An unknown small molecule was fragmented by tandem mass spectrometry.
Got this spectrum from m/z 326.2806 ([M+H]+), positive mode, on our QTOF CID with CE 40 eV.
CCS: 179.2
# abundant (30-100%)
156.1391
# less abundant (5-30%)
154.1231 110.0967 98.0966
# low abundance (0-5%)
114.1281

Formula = C18H35N3O2
Rdbe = 3
Groups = amide, alcohol, secondary amine, tertiary amine, piperidine
Smiles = C(NCC(=O)N1CCCCC1CC)C1CCN(CC(C)O)CC1
